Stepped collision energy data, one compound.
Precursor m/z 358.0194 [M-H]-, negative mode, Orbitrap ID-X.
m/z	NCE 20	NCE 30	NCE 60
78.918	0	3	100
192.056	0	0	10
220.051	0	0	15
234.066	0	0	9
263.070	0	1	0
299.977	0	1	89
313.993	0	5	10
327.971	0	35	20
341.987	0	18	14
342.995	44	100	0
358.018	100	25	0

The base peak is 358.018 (C16H13BrN3O2-) when the collision energy is low and 78.918 (Br-) when it is high.
- Major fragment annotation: 342.995 C15H10BrN3O2-; 341.987 C15H9BrN3O2-; 327.971 C14H7BrN3O2-; 299.977 C13H7BrN3O-; 78.918 Br-
- Suggest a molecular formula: C16H14BrN3O2
- Classification: Benzodiazines
- Connectivity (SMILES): COc1cc2ncnc(Nc3cccc(Br)c3)c2cc1OC
